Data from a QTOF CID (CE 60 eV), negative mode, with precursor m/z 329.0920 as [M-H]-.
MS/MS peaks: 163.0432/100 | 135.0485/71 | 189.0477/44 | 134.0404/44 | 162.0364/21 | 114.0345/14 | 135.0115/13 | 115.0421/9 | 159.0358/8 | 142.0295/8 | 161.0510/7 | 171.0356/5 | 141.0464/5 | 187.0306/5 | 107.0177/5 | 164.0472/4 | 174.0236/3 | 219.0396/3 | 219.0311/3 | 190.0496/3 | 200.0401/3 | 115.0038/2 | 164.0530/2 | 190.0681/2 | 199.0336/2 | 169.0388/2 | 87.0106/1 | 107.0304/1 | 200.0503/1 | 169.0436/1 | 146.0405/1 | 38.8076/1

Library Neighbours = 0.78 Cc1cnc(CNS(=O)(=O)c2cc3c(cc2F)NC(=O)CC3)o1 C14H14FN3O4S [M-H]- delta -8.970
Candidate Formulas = C15H14F4N2O2 (+0.4 ppm), C13H19F4O3P (-4.6 ppm), C11H10F4N8 (+8.5 ppm); 75 CHNOPSFCl formulas within 10 ppm
Formula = C15H14F4N2O2
Smiles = C=CCN(CC(F)(F)F)C(=O)c1cc2c(cc1F)NC(=O)CC2
